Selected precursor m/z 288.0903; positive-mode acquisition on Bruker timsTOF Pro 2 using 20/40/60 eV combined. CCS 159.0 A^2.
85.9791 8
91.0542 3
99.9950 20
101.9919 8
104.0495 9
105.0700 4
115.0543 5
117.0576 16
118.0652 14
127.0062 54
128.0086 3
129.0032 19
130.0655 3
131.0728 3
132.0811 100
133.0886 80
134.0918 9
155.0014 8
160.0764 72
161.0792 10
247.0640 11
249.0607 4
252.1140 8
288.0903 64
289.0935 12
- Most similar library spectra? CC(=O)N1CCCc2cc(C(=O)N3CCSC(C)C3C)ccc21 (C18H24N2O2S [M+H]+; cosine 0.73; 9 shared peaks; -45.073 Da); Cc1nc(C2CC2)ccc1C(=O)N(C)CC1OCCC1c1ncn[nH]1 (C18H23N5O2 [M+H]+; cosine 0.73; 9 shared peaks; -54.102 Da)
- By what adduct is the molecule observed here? [M+H]+
- Possible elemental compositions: C8H13F4N5S (+0.9 ppm), C15H14ClN3O (+1.7 ppm), C13H18FNOS2 (+5.7 ppm), C10H14FN5O2S (-7.7 ppm); 37 CHNOPSFCl formulas within 10 ppm
- What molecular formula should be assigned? C15H14ClN3O
- Determine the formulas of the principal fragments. 252.1140 C15H14N3O+; 160.0764 C10H10NO+; 133.0886 C9H11N+; 132.0811 C9H10N+; 127.0062 C5H4ClN2+; 118.0652 C8H8N+; 117.0576 C8H7N+; 104.0495 C7H6N+
- Translate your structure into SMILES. Cc1ncc(Cl)c(C(=O)N2CCCc3ccccc32)n1
- Name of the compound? 1-(5-chloro-2-methylpyrimidine-4-carbonyl)-1,2,3,4-tetrahydroquinoline
